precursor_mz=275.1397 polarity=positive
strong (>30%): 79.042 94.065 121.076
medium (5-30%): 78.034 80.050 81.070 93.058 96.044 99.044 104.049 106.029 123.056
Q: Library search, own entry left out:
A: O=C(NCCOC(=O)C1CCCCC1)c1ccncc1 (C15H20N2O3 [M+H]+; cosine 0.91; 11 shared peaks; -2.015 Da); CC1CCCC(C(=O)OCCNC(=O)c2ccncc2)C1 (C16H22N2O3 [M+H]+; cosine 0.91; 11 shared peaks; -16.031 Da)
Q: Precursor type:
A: [M+H]+
Q: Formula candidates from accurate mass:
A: C15H18N2O3 (+2.5 ppm), C14H23ClO3 (-4.2 ppm), C10H18F4N2O2 (+7.2 ppm); 19 CHNOPSFCl formulas within 10 ppm
Q: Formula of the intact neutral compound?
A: C15H18N2O3
Q: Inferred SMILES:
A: O=C(NCCOC(=O)C1CC=CCC1)c1ccncc1
Q: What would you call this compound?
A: 2-[(pyridin-4-yl)formamido]ethyl cyclohex-3-ene-1-carboxylate
Q: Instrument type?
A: Bruker timsTOF Pro 2
Q: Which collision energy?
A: 60 eV
Q: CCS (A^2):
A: 170.9
